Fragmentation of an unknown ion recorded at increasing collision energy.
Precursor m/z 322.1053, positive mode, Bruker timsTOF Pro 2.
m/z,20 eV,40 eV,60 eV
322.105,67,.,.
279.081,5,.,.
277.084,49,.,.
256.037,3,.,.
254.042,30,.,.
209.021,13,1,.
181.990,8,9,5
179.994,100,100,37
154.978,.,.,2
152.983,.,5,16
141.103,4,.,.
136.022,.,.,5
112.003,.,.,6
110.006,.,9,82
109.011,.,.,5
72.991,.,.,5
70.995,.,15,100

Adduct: [M+H]+
Fragments: 277.084 C14H17N2S2+, 254.042 C10H12N3OS2+, 209.021 C9H9N2S2+, 179.994 C8H6NS2+
Formula: C15H19N3OS2
Smiles: NC(=O)CN(Cc1csc(-c2cccs2)n1)C1CCCC1
